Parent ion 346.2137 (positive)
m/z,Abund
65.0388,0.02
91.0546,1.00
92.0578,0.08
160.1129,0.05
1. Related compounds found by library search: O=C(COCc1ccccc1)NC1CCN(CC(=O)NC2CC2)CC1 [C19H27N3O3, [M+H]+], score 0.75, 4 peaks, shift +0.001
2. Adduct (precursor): [M+H]+
3. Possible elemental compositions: C17H32NO4P (-1.4 ppm), C12H27N9OS (+1.4 ppm), C19H27N3O3 (+3.4 ppm), C17H29F2N3S (+4.1 ppm), C9H25F2N9O3 (+4.6 ppm); 26 CHNOPSFCl formulas within 10 ppm
4. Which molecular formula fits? C19H27N3O3
5. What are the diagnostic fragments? 91.0546 = benzyl/tropylium
6. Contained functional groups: amide, tertiary amine, benzene ring, pyrrolidine
7. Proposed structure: C1CC(C(=O)NCC2(C(N)=O)CCOCC2)N(Cc2ccccc2)C1
8. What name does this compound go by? 1-benzyl-N-[(4-carbamoyloxan-4-yl)methyl]pyrrolidine-2-carboxamide
9. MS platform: Bruker timsTOF Pro 2
10. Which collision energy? 60 eV
11. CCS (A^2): 185.0
